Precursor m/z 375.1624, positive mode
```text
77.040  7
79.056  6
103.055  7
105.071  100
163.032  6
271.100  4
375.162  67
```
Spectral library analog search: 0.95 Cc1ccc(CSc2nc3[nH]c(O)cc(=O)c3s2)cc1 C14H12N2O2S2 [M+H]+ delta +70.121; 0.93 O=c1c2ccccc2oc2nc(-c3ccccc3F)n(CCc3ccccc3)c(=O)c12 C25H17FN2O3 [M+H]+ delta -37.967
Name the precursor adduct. [M+H]+
Determine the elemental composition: C22H19FN4O
Major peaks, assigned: 271.100 C14H12FN4O+, 163.032 C8H4FN2O+
Proposed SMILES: Cc1ccccc1CN(Cc1cccnc1)C(=O)c1cc(F)cc2[nH]cnc12
Which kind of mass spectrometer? Bruker timsTOF Pro 2
Energy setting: stepped 20/40/60 eV
Collision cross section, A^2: 190.5
